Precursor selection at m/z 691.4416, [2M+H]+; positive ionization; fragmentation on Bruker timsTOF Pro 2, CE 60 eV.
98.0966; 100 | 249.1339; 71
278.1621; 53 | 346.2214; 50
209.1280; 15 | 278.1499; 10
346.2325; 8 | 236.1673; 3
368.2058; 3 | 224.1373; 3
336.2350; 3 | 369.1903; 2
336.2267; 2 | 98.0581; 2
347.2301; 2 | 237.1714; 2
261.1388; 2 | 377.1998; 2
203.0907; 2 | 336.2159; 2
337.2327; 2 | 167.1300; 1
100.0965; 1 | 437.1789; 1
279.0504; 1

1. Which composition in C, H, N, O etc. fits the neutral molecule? C18H27N5O2
2. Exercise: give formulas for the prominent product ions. 278.1621 C13H20N5O2+; 249.1339 C12H17N4O2+; 209.1280 C11H17N2O2+; 98.0966 C6H12N+
3. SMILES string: O=C(C1CC(=O)N(C2CCCC2)C1)N1CCC(Cn2cncn2)CC1
